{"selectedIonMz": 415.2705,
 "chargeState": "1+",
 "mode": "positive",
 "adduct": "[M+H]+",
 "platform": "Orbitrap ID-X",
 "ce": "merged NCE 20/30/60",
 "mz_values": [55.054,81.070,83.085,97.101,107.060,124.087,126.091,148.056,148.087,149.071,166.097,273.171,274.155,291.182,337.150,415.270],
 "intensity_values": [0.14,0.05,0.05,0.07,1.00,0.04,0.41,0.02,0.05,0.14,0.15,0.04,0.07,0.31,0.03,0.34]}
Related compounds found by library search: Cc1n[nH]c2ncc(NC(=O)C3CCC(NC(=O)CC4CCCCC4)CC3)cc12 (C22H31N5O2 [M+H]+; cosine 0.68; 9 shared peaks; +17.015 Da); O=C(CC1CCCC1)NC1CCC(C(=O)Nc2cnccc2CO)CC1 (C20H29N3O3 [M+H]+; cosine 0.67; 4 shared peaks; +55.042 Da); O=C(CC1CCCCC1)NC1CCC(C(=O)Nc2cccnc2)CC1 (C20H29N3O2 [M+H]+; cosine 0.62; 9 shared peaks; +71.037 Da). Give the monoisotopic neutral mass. 414.2631. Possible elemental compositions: C23H34N4O3 (+0.3 ppm), C18H35ClN8O (+2.4 ppm), C21H39N2O4P (-3.7 ppm), C20H40F2O4S (+4.1 ppm); 27 CHNOPSFCl formulas within 5 ppm. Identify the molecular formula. C23H34N4O3. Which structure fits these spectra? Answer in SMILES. CC(=O)Nc1ccc(CNC(=O)C2CCC(NC(=O)CC3CCCCC3)CC2)cn1.
